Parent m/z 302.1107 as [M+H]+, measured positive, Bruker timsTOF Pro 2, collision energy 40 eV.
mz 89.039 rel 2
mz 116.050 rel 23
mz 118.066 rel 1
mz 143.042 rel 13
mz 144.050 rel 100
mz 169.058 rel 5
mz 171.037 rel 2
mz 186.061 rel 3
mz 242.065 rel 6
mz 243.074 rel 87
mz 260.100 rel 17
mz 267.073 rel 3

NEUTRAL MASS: 301.1027
FORMULA: C16H13F2N3O
FRAGMENTS: 260.100 C14H12F2N3+, 243.074 C14H9F2N2+, 144.050 C6H6F2N2+, 143.042 C6H5F2N2+, 116.050 C8H6N+
NEUTRAL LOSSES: C2H2O (ketene) to 260.100
GROUPS: amide; aniline nitrogen; nitrile; benzene ring; aryl fluoride
SMILES: CC(=O)Nc1cc(F)c(F)cc1NCc1ccccc1C#N
